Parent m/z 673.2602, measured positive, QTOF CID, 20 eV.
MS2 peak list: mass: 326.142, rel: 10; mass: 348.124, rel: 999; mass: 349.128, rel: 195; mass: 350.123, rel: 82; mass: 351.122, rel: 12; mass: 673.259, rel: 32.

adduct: [2M+Na]+
neutral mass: 325.1348
formula: C16H23NO4S
